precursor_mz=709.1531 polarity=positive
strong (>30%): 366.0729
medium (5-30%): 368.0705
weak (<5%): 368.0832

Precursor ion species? [2M+Na]+
Which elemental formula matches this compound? C14H18FN3O2S2
MS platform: Bruker timsTOF Pro 2
Collision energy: 40 eV
CCS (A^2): 249.7
